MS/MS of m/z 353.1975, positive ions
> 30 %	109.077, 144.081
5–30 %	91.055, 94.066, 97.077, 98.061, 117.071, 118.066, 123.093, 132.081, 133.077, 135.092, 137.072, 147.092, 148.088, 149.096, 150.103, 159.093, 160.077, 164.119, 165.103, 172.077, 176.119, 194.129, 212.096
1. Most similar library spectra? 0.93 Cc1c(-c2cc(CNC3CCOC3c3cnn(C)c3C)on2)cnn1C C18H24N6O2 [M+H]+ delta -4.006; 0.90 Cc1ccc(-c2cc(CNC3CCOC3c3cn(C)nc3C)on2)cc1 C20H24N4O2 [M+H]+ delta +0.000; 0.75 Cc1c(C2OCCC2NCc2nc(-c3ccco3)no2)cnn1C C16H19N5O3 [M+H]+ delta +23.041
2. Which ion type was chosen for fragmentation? [M+H]+
3. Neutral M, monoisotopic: 352.1899
4. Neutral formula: C20H24N4O2
5. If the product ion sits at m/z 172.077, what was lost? C9H15N3O
6. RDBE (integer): 11
7. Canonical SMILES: Cc1ccc(-c2cc(CNC3CCOC3c3cnn(C)c3C)on2)cc1
8. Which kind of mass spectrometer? Bruker timsTOF Pro 2
9. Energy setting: 40 eV
10. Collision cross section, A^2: 180.2
